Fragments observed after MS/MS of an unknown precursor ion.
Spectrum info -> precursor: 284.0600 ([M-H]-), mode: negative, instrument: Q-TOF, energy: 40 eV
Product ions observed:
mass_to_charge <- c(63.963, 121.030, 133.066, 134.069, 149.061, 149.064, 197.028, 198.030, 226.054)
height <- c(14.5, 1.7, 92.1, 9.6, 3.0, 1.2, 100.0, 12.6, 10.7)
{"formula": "C12H15NO5S", "smiles": "CC1Cc2cc(S(=O)(=O)N(C)CC(=O)O)ccc2O1", "name": "2-(N-methyl-2-methyl-2,3-dihydro-1-benzofuran-5-sulfonamido)acetic acid"}
